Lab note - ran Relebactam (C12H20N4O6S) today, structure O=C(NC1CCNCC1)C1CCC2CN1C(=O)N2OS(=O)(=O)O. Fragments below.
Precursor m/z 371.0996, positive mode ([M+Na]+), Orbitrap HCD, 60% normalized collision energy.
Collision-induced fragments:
88.0390	76
84.0805	100
82.0650	50
56.0495	46
55.0541	65
